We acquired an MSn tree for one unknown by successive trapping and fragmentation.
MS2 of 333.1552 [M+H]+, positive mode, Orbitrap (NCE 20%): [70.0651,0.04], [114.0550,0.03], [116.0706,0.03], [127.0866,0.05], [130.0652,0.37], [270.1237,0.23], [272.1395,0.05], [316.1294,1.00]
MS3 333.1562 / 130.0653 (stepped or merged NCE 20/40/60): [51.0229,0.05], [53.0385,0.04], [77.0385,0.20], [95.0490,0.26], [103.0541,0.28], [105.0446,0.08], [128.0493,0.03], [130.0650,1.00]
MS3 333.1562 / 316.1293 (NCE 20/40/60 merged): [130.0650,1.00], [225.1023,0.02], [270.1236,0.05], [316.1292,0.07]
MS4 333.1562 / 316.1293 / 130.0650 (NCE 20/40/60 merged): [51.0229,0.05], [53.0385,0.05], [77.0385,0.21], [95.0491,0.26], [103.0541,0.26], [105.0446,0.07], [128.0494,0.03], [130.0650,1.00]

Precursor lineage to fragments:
C16H21N4O4+, minus C7H13N3O4 gives C9H8N+
C16H21N4O4+, minus H3N gives C16H18N3O4+, minus C7H10N2O4 gives C9H8N+
FORMULA: C16H20N4O4
CLASS: Amino acids, peptides, and analogues
SMILES: NC(=O)NCCCC(NC(=O)Cn1ccc2ccccc21)C(=O)O
NAME: EiM08-11096
